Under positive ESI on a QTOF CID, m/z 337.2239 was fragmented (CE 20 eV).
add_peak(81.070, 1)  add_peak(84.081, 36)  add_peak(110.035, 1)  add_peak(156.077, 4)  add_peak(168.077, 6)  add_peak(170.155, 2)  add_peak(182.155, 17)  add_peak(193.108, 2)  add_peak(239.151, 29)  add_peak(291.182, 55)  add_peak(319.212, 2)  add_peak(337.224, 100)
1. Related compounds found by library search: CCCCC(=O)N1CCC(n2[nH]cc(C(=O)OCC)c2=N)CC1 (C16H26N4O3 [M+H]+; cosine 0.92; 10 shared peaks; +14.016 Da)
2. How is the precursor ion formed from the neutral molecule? [M+H]+
3. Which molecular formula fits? C17H28N4O3
4. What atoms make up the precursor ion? C17H29N4O3+
5. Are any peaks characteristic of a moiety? 84.081 = tetrahydropyridinium (piperidine type)
6. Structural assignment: C1(n2ncc(C(=O)OCC)c2N)CCN(C(=O)CCC(C)C)CC1
